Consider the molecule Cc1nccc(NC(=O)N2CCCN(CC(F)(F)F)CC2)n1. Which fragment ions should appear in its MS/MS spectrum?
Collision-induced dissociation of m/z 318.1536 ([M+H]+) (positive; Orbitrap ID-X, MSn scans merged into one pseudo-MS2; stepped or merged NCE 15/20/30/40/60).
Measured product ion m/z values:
High at m/z 136.0505 [C6H6N3O+]; 183.1104 [C7H14F3N2+].
Mid at m/z 44.0495 [C2H6N+]; 56.0495 [C3H6N+]; 58.0651 [C3H8N+]; 69.0446 [C3H5N2+]; 92.0307 [C3H4F2N+]; 95.0239; 112.0368 [C3H5F3N+]; 126.0525 [C4H7F3N+]; 140.0681 [C5H9F3N+]; 155.0790 [C5H10F3N2+].
Low at m/z 42.0339 [C2H4N+]; 68.0130 [C3H2NO+]; 84.0807 [C5H10N+]; 93.0446 [C5H5N2+]; 106.0463 [C4H6F2N+]; 318.1542 [C13H19F3N5O+].
